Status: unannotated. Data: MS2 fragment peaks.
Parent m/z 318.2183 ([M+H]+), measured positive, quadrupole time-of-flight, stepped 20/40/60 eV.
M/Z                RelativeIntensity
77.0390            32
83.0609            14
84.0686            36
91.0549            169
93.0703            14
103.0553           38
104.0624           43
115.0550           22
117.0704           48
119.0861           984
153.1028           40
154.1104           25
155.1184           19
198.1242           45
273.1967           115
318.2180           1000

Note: [M+H]+ assumed; M = 318.2183 - 1.0073 = 317.2110 Da.
10 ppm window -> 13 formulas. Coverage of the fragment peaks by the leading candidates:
C11H27N9S 0.0 ppm, 81%
C18H27N3O2 +2.2 ppm, 100%
C11H24FN9O +7.1 ppm, 96%
Formula C18H27N3O2 matches the most product ion signal (+2.2 ppm, 7 rings plus double bonds).
Product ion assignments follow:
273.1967 C17H25N2O+, loss of formamide (or NH3 + CO) (CH3NO)
198.1242 C9H16N3O2+, loss of C9H12
153.1028 C8H13N2O+, loss of C10H15NO
119.0861 C9H11+, loss of C9H17N3O2
117.0704 C9H9+, loss of C9H19N3O2
104.0624 C8H8+, loss of C10H20N3O2
103.0553 C8H7+, loss of C10H21N3O2
91.0549 C7H7+, loss of C11H21N3O2; benzyl/tropylium
84.0686 C4H8N2+, loss of C14H20NO2
Cleaved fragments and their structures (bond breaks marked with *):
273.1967 *C1(N2CCN(Cc3cc(C)ccc3C)CC2)CCOC1
198.1242 *N1CCN(C2(C(N)=O)CCOC2)CC1
153.1028 *N1CCN(C2(*)CCOC2)CC1
119.0861 *Cc1cc(C)ccc1C
Formula C18H27N3O2 - structure Cc1ccc(C)c(CN2CCN(C3(C(N)=O)CCOC3)CC2)c1.
